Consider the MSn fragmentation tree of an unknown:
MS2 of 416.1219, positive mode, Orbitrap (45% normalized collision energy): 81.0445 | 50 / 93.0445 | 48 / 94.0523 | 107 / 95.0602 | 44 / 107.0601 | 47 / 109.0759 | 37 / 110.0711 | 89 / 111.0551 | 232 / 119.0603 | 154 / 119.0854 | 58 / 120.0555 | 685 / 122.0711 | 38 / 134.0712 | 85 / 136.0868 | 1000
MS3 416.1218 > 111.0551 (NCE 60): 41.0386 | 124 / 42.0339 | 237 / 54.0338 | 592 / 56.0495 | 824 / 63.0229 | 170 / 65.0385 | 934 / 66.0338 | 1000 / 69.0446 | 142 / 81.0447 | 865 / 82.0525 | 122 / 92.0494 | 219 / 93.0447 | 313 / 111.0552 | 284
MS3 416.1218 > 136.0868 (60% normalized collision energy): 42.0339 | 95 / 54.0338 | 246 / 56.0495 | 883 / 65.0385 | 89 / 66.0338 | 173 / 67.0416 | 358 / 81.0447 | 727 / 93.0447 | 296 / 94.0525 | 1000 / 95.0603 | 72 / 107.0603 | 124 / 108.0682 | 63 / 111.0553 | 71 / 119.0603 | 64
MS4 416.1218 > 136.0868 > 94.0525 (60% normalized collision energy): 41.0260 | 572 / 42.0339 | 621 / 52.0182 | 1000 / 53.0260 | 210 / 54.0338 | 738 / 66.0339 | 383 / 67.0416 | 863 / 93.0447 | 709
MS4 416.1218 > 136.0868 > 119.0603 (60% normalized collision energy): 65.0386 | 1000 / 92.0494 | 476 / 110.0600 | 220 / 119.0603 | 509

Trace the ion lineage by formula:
C21H17F3N3O3+ -(C14H7F3O3)-> C7H10N3+ -(C2H4N)-> C5H6N2+
C21H17F3N3O3+ -(C14H7F3O3)-> C7H10N3+ -(H3N)-> C7H7N2+
Question: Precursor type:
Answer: [M+H]+
Question: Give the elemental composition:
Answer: C21H16F3N3O3
Question: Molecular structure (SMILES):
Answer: O=C1c2cc(-c3ccc(OC(F)(F)F)cc3)ccc2OCCN1Cc1ncccn1
Question: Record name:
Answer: Eleclazine
